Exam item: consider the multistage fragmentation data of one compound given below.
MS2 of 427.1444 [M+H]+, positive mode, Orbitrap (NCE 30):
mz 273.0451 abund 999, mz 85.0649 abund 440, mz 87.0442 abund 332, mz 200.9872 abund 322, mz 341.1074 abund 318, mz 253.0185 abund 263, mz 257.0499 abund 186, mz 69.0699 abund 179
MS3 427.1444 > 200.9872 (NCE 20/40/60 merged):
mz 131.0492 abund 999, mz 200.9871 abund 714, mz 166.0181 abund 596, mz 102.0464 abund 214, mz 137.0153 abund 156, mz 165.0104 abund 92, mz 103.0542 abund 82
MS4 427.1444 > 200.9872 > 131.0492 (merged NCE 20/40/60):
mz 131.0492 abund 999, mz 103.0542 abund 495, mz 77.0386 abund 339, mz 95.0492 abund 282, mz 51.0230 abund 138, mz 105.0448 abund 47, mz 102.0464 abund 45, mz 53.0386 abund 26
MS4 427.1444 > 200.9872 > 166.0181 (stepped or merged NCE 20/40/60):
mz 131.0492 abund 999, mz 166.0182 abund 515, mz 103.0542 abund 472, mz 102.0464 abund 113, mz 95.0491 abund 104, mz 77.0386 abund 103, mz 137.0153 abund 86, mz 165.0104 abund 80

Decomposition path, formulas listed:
C22H29Cl2O4+ -(C13H22O3)-> C9H7Cl2O+ -(Cl)-> C9H7ClO+
- Provide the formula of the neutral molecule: C22H28Cl2O4
- What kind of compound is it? Benzenoids > Indanes > Indanones
- Annotated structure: C1(=O)c2c(cc(OCCCC(=O)O)c(Cl)c2Cl)CC1(CCCC)C1CCCC1
- Annotated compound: DCPIB
